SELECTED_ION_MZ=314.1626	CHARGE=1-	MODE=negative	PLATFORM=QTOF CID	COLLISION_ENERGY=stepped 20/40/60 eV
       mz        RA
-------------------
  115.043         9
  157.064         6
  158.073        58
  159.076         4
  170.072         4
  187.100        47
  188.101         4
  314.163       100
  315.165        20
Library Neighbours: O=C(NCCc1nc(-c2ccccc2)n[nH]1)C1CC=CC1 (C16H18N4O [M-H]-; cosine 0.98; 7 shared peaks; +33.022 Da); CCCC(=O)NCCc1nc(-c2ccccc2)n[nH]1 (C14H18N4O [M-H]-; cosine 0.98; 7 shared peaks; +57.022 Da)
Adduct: [M-H]-
Formula: C16H21N5O2
Groups: amide; tertiary amine; benzene ring; morpholine
Smiles: C1CN(C)CC(C(=O)NCCc2nc(-c3ccccc3)n[nH]2)O1
